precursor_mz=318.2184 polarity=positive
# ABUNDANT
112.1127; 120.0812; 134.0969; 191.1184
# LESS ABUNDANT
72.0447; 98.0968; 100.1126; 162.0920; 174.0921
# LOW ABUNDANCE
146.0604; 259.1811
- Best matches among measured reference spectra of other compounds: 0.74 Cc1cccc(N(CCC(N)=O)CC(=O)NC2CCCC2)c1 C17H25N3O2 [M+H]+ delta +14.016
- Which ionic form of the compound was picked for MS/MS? [M+H]+
- Which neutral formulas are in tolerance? C11H27N9S (+0.3 ppm), C18H27N3O2 (+2.5 ppm), C16H32NO3P (-2.7 ppm), C13H25F2N7 (-8.9 ppm), C15H28F5N (-9.7 ppm); 12 CHNOPSFCl formulas within 10 ppm
- Write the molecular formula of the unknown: C18H27N3O2
- What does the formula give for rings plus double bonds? 7
- Anyone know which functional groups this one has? amide, aniline nitrogen, benzene ring, piperidine
- Translate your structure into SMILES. Cc1cccc(N(CCC(N)=O)CC(=O)N2CCC(C)CC2)c1
- Instrument: Bruker timsTOF Pro 2
- Collision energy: 40 eV
- CCS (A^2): 180.4
